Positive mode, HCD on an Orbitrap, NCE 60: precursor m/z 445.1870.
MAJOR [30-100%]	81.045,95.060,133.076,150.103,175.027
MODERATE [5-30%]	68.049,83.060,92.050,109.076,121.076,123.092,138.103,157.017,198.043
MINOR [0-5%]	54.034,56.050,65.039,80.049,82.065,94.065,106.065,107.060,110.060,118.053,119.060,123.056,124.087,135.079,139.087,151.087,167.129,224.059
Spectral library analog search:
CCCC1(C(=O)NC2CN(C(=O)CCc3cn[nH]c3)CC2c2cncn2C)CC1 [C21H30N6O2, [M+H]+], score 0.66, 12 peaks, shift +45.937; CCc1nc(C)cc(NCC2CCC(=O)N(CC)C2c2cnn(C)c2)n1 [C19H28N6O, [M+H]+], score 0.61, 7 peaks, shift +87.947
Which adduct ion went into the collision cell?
[M+H]+
Predicted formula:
C20H25ClN8O2
Top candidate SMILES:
CCc1n[nH]c(C(=O)N2CC(NC(=O)CCc3cn[nH]c3)C(c3cnn(C)c3)C2)c1Cl
